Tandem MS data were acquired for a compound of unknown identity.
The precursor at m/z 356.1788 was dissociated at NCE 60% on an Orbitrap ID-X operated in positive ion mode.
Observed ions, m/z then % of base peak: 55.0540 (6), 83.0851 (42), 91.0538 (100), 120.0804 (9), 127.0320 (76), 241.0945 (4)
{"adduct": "[M+H]+", "formula": "C20H25N3OS", "smiles": "O=C(Nc1nc2c(s1)CN(Cc1ccccc1)CC2)C1CCCCC1", "name": "N-{5-BENZYL-4H,5H,6H,7H-[1,3]THIAZOLO[5,4-C]PYRIDIN-2-YL}CYCLOHEXANECARBOXAMIDE"}
